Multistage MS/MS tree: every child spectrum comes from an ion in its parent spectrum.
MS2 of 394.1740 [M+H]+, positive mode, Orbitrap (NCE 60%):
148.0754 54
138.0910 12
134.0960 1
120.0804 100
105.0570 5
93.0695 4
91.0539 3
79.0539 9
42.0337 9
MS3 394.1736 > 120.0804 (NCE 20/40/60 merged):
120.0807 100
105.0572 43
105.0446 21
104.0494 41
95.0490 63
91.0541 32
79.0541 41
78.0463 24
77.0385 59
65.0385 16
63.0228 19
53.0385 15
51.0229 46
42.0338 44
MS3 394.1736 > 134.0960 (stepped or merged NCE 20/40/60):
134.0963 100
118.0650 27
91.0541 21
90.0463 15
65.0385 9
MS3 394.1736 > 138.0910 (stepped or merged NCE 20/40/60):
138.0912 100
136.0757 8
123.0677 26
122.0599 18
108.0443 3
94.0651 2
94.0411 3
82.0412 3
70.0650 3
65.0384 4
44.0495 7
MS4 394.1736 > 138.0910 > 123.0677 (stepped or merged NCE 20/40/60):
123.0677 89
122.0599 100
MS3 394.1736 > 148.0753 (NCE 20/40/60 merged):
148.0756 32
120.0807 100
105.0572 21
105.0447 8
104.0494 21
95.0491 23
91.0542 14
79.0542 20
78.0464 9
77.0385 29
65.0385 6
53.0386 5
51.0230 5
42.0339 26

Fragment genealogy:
C20H23F3N3O2+ -(C12H13F3N2O2)-> C8H10N+
C20H23F3N3O2+ -(C11H11F3N2O2)-> C9H12N+
C20H23F3N3O2+ -(C11H13F3N2O)-> C9H10NO+
{"formula": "C20H22F3N3O2", "smiles": "c1(N(C)C)cccc(C(=O)N2CCC(COc3cccc(C(F)(F)F)n3)C2)c1"}
